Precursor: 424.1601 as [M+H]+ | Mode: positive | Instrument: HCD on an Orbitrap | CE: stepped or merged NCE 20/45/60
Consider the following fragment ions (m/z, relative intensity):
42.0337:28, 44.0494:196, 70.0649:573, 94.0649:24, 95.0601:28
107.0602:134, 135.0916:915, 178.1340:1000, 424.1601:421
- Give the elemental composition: C22H22FN5OS
- What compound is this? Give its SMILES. Cc1[nH]ncc1C1CCN(Cc2nc3cc(-c4ccc(F)cc4)sc3c(=O)[nH]2)CC1
